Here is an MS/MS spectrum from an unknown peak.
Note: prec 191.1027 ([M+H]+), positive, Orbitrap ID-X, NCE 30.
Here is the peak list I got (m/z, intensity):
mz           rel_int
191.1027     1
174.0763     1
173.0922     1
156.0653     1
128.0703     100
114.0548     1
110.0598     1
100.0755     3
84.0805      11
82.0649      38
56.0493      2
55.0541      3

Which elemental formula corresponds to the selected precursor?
C7H15N2O4+
What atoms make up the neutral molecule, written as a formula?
C7H14N2O4
Identify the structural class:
Organic acids and derivatives > Carboxylic acids and derivatives
Compound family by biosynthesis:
Amino acids and Peptides / Small peptides / Aminoacids
What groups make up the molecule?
carboxylic acid, primary amine
2D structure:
C(=O)(O)C(N)CCCC(N)C(=O)O
Give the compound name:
2,6-Diaminopimelic acid
Most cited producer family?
Streptomycetaceae
